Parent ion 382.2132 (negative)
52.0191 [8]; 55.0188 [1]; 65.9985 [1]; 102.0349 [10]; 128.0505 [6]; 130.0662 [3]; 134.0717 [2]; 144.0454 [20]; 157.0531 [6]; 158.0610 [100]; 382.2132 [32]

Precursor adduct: [M-H]-
What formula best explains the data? C22H29N3O3
Which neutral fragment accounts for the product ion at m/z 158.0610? C12H20N2O2
functional_groups: amide, tertiary amine, benzene ring, pyridine, morpholine
Any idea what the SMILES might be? c1cc(=O)c2ccccc2n1CC(=O)NCC1(N2CCOCC2)CCCCC1
Instrument: Orbitrap ID-X, MSn scans merged into one pseudo-MS2
Which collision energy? NCE 20/40/45/60 merged
